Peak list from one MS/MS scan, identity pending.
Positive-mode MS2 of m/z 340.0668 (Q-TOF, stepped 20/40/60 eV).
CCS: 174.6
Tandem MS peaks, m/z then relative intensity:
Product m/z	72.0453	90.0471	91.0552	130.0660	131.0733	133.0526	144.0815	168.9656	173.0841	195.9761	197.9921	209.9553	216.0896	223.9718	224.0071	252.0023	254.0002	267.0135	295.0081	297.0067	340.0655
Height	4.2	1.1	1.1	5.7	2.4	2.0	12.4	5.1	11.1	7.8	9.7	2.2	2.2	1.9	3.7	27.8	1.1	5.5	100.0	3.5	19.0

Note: [M+H]+ assumed; M = 340.0668 - 1.0073 = 339.0595 Da.
The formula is C14H18BrN3O2 (+3.8 ppm, RDBE 7).
Subformula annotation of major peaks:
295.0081 C12H12BrN2O2+, loss of dimethylamine or ethylamine (C2H7N)
252.0023 C11H11BrNO+, loss of C3H8N2O
197.9921 C8H9BrN+, loss of C6H10N2O2
173.0841 C11H11NO+, loss of C3H8BrN2O
144.0815 C10H10N+, loss of C4H9BrN2O2
Fragment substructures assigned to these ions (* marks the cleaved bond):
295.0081 *C(=O)NC1CCN(c2ccc(Br)c(C)c2)C1=O
252.0023 *C1CCN(c2ccc(Br)c(C)c2)C1=O
197.9921 *CN(*)c1ccc(Br)c(C)c1
173.0841 *c1ccc(N2CCC(*)C2=O)cc1C
So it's c1cc(N2CCC(NC(=O)N(C)C)C2=O)cc(C)c1Br, which fits C14H18BrN3O2.
